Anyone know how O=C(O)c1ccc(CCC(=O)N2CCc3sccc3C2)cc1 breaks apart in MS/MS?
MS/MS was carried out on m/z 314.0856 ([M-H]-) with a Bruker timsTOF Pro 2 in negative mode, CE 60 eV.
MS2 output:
80.983; 37 | 96.004; 57 [C5H4S-] | 109.012; 1000 [C6H5S-] | 136.020; 42 | 148.076; 56 [C9H10NO-]
CCS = 174.1
